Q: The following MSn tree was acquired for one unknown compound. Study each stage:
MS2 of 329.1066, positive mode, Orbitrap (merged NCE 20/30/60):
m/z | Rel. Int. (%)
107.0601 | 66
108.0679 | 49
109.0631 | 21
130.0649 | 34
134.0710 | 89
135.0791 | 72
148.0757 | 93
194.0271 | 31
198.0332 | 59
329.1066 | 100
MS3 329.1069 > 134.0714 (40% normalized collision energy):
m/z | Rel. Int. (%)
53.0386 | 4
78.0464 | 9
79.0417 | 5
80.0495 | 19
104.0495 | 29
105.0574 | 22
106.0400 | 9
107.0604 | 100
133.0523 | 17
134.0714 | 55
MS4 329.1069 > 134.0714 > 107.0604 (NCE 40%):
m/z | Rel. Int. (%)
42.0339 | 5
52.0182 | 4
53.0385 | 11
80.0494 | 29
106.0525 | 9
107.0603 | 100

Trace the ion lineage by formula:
C16H17N4O2S+ -(C9H9NO2S)-> C7H8N3+ -(CHN)-> C6H7N2+
Q: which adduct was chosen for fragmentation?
[M+H]+
Predicted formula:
C16H16N4O2S
Putative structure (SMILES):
Cn1ccc2cccc(S(=O)(=O)Nc3cnc(C4CC4)nc3)c21
